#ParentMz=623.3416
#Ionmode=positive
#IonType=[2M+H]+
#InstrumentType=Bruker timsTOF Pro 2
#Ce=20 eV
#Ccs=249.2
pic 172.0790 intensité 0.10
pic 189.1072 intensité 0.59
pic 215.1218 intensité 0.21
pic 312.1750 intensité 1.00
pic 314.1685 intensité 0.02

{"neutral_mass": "311.1667", "formula": "C15H25N3O2S", "fragments": "215.1218 C10H19N2OS+, 189.1072 C8H17N2OS+, 172.0790 C8H14NOS+", "groups": "urea, thioether", "smiles": "CCSC1CCC(NC(=O)NC(C)c2c(C)noc2C)C1"}
